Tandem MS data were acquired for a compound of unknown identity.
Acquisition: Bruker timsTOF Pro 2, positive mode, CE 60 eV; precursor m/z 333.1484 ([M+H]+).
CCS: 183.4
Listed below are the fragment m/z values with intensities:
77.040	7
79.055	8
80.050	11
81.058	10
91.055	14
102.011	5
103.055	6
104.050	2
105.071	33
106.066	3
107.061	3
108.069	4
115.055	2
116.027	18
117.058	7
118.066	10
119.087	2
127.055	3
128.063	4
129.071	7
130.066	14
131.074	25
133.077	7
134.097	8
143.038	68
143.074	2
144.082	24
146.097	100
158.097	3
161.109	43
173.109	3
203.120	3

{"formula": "C17H21ClN4O", "smiles": "Cc1nn(CC(=O)NCc2ccc3c(n2)CCCC3)c(C)c1Cl", "name": "2-(4-chloro-3,5-dimethyl-1H-pyrazol-1-yl)-N-[(5,6,7,8-tetrahydroquinolin-2-yl)methyl]acetamide"}
